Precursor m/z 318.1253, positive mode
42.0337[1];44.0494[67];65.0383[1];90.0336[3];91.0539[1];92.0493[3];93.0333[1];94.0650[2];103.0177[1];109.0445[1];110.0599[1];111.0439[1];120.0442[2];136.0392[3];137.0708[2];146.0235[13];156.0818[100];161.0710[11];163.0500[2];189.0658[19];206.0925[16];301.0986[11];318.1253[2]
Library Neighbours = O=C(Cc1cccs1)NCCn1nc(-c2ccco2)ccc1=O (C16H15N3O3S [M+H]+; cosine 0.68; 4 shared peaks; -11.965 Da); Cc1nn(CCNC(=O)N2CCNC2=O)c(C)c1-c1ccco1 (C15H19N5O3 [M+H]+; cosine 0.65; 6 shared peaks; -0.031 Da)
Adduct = [M+H]+
Formula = C16H16FN3O3
Rdbe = 10
Smiles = O=C(N)c1cccc(NC(=O)NCCOc2ccc(F)cc2)c1
Instrument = Orbitrap ID-X
Collision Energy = stepped or merged NCE 20/30/60
